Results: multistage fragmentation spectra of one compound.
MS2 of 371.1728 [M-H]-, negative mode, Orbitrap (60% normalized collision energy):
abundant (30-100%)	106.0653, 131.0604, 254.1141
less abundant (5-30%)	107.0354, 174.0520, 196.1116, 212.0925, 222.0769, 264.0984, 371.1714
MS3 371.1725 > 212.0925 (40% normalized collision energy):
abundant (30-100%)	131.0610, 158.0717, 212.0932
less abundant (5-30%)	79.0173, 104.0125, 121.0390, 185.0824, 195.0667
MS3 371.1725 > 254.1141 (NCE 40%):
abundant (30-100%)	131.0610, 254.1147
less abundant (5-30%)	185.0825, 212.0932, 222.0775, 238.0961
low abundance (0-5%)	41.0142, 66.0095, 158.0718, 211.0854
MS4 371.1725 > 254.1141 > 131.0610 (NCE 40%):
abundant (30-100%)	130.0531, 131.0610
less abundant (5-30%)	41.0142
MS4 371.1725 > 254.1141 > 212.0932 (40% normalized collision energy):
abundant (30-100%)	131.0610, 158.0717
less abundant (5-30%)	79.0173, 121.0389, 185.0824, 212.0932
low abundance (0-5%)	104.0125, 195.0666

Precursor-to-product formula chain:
C20H19N8- -(C8H7N)-> C12H12N7- -(CH2N2)-> C11H10N5-
Composition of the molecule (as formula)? C20H20N8
Suggested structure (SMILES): c12nc(Nc3ccc(C)cc3)c(Nc3ccc(C)cc3)nc1c(N)nnc2N
State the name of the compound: GNF-Pf-285
